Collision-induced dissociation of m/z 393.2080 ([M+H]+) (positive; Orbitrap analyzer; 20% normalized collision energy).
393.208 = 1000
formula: C23H25FN4O
